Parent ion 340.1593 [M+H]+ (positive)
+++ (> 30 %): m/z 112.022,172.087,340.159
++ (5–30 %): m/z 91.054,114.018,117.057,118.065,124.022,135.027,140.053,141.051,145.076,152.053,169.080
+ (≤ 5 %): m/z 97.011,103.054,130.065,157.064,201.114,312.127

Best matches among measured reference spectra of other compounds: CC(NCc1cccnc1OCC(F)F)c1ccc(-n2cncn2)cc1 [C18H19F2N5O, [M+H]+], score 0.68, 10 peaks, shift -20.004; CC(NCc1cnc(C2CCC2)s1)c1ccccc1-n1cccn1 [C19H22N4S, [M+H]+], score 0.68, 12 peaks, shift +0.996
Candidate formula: C18H21N5S
Which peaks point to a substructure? 91.054 = benzyl/tropylium
Predicted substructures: secondary amine, benzene ring, thiazole
Molecular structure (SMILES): C1(c2ncc(CNC(C)c3ccc(-n4cncn4)cc3)s2)CCC1
Which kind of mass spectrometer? Bruker timsTOF Pro 2
CE: stepped 20/40/60 eV
Collision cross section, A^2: 172.9
